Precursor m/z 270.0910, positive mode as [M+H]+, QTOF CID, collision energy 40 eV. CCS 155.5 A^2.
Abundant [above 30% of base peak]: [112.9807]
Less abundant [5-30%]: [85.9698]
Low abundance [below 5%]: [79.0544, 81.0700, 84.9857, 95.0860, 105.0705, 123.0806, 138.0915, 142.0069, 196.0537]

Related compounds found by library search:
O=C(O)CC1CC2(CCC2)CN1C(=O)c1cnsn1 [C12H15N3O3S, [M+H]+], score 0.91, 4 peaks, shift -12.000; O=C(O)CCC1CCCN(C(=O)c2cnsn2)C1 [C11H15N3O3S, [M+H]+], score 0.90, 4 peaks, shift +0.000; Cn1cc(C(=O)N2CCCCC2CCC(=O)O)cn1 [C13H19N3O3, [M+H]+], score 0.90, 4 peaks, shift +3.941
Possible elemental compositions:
C11H15N3O3S (+1.2 ppm), C8H16FN3O4S (-3.1 ppm), C6H10F3N7O2 (-4.0 ppm), C12H8FN7 (+4.5 ppm), C16H12FNO2 (-5.5 ppm); 27 CHNOPSFCl formulas within 10 ppm
Anyone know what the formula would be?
C11H15N3O3S
Annotated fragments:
123.0806 C8H11O+; 112.9807 C3HN2OS+; 95.0860 C7H11+
Output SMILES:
C1CCC(CCC(=O)O)N(C(=O)c2cnsn2)C1
